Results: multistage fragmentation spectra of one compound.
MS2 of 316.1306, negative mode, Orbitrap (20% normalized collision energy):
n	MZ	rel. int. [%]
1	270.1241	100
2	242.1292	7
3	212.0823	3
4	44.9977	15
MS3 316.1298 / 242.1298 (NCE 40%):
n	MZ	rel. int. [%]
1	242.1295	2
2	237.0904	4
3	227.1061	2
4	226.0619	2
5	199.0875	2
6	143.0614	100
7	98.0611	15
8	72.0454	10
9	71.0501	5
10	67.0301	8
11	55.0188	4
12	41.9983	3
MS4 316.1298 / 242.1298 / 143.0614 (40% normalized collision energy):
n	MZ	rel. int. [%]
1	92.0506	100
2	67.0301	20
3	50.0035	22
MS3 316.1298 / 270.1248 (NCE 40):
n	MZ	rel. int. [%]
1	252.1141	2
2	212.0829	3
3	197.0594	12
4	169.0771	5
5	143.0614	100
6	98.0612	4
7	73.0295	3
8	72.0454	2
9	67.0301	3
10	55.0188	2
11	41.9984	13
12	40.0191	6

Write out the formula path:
C16H18N3O4-, minus C2H2O3 gives C14H16N3O-, minus C5H9NO gives C9H7N2-
C16H18N3O4-, minus CH2O2 gives C15H16N3O2-
ADDUCT	[M+HCOO]-
FORMULA	C15H17N3O2
SMILES	CC(NC(=O)C1(O)CC1)c1ccc(-n2ccnc2)cc1
